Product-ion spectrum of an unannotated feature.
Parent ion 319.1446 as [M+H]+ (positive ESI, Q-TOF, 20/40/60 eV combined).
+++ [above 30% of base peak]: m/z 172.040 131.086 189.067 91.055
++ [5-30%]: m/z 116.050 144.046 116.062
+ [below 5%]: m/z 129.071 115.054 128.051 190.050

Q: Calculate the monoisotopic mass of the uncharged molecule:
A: 318.1368
Q: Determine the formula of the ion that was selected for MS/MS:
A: C20H19N2O2+
Q: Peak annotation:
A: 189.067 C10H9N2O2+, 172.040 C10H6NO2+, 131.086 C10H11+
Q: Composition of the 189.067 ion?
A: C10H9N2O2+
Q: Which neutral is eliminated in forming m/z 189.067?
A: C10H10
Q: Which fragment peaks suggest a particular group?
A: 91.055 = benzyl/tropylium
Q: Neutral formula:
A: C20H18N2O2
Q: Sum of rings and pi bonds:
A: 13
Q: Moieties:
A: amide; benzene ring; pyridine
Q: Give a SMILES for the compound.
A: CC1Cc2ccccc2C1NC(=O)c1c[nH]c2ccccc2c1=O
